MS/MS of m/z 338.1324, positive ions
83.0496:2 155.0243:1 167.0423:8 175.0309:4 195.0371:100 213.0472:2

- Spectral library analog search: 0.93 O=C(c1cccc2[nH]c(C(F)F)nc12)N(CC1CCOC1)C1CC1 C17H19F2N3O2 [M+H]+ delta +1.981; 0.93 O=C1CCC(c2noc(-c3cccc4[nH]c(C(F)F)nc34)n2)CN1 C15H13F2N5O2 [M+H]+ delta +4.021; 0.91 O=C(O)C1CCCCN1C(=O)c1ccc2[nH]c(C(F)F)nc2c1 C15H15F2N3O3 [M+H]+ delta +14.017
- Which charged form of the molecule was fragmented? [M+H]+
- Possible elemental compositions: C13H18F3N3O4 (+0.5 ppm), C16H17F2N3O3 (+3.9 ppm), C21H20ClNO (+5.3 ppm); 58 CHNOPSFCl formulas within 10 ppm
- What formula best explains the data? C16H17F2N3O3
- Which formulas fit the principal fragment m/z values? 195.0371 C9H5F2N2O+; 167.0423 C8H5F2N2+
- What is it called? 9-[2-(difluoromethyl)-1H-1,3-benzodiazole-4-carbonyl]-2,6-dioxa-9-azaspiro[4.5]decane
- Give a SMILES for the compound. O=C(c1cccc2[nH]c(C(F)F)nc12)N1CCOC2(CCOC2)C1
- Which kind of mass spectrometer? Bruker timsTOF Pro 2
- Collision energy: 40 eV
- Collision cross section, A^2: 171.9
